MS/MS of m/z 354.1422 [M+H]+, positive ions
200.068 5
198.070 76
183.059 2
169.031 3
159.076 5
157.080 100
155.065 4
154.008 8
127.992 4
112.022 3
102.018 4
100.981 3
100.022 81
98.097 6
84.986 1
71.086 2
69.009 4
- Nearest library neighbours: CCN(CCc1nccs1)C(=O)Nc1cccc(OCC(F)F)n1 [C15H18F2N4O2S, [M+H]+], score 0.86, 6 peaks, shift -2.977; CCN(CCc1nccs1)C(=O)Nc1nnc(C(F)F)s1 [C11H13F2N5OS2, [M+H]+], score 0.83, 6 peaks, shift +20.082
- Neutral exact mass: 353.1344
- Which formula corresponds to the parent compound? C15H23N5OS2
- Peak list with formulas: 198.070 C8H12N3OS+, 157.080 C7H13N2S+, 155.065 C7H11N2S+, 154.008 C5H4N3OS+, 127.992 C3H2N3OS+, 100.022 C4H6NS+
- Annotated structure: CCC(CC)c1nnc(NC(=O)N(CC)CCc2nccs2)s1
- MS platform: Bruker timsTOF Pro 2
- Energy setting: stepped 20/40/60 eV
- CCS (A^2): 185.5
